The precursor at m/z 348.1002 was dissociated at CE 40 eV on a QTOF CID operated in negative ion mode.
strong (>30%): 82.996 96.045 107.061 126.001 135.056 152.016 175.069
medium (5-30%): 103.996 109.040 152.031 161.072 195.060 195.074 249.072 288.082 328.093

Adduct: [M-H]-
Neutral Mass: 349.1072
Precursor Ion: C14H17F3N3O2S-
Fragments: 175.069 C7H9F2N2O-; 135.056 C7H7N2O-; 126.001 C5H4NOS-; 107.061 C6H7N2-; 82.996 C4H3S-
Formula: C14H18F3N3O2S
Groups: amide; tertiary amine; piperazine; thiophene; trifluoromethyl
Smiles: CC(C(=O)NCC(F)(F)F)N1CCN(C(=O)c2ccsc2)CC1
Name: 2-[4-(thiophene-3-carbonyl)piperazin-1-yl]-N-(2,2,2-trifluoroethyl)propanamide
